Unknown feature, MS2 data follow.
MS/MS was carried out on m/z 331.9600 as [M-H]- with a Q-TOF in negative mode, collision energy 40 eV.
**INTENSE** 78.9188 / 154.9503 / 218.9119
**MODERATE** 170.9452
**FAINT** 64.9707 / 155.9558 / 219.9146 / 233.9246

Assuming [M-H]-, subtracting the adduct gives 331.9600 + 1.0073 = 332.9673 Da for the neutral.
Elemental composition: C11H12BrNO4S, +0.7 ppm, RDBE 6.
Top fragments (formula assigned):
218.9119 C6H4BrO2S-, loss of C5H7NO2
170.9452 C6H4BrO-, loss of C5H7NO3S
154.9503 C6H4Br-, loss of C5H7NO4S
78.9188 Br-, loss of C11H11NO4S; bromide
Substructures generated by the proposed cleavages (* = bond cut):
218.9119 *c1ccc(S(*)(=O)=O)c(Br)c1
154.9503 *c1ccc(*)c(Br)c1
The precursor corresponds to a C11H12BrNO4S species with structure C1CCCN1S(=O)(=O)c1ccc(C(=O)O)cc1Br.
